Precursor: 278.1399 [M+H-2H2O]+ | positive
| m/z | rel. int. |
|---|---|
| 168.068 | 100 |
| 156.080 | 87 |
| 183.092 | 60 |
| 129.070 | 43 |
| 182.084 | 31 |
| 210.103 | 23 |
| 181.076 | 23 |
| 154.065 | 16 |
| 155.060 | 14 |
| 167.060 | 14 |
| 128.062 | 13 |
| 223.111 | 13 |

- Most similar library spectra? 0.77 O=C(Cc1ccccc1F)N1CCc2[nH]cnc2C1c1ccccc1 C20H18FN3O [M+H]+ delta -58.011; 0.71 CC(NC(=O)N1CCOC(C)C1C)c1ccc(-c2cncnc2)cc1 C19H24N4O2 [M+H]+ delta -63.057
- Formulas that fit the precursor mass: C16H19N5O2 (-0.4 ppm), C13H28FNO2S2 (-2.5 ppm), C13H25F2NO3S (+4.6 ppm); 13 CHNOPSFCl formulas within 5 ppm
- Identify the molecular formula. C16H19N5O2
- Any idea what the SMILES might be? Cc1nn(C)c(C)c1C(=O)NCCn1cc(-c2ccoc2)cn1
- Instrument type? Orbitrap ID-X
- Energy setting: 60% (normalized)
